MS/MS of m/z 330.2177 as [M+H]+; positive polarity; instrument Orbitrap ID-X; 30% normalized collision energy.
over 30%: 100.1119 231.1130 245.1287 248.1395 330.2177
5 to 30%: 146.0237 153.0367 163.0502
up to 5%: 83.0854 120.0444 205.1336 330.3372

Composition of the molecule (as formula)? C19H27N3O2. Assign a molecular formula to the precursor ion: C19H28N3O2+. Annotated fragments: 248.1395 C13H18N3O2+, 245.1287 C14H17N2O2+, 231.1130 C13H15N2O2+, 163.0502 C8H7N2O2+, 100.1119 C6H14N+. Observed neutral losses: C5H11N (piperidine) to 245.1287. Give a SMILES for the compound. O=C(Nc1cccc(C(=O)N2CCCCC2)c1)NC1CCCCC1.
